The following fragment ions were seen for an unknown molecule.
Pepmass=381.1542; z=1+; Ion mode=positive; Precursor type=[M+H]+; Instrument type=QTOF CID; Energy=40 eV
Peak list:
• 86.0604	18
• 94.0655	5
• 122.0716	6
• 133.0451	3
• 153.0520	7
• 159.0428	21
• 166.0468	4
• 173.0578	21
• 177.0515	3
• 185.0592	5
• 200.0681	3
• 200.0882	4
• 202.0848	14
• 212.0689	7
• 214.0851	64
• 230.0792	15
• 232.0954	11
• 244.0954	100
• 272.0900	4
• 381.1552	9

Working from [M+H]+: M = 381.1542 - 1.0073 = 380.1469 Da.
111 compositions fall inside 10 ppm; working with C18H19F3N4O2 (+2.4 ppm; RDBE 10).
Going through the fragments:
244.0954 C12H13F3NO+, loss of C6H7N3O
232.0954 C11H13F3NO+, loss of C7H7N3O
230.0792 C11H11F3NO+, loss of C7H9N3O
202.0848 C10H11F3N+, loss of C8H9N3O2
173.0578 C9H8F3+, loss of C9H12N4O2
159.0428 C8H6F3+, loss of C10H14N4O2
86.0604 C4H8NO+, loss of C14H12F3N3O
Solution: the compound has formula C18H19F3N4O2 and SMILES O=C(Cn1cc(C2CC2)nn1)N1CCOC(c2cccc(C(F)(F)F)c2)C1.
